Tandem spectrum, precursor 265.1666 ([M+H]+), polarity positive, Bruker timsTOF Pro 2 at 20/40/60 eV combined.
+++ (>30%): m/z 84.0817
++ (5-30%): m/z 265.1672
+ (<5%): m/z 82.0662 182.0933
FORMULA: C13H20N4O2
NAME: 3-methyl-5-{1-[(2S)-2-methylpyrrolidine-2-carbonyl]pyrrolidin-3-yl}-1,2,4-oxadiazole
SMILES: Cc1noc(C2CCN(C(=O)C3(C)CCCN3)C2)n1
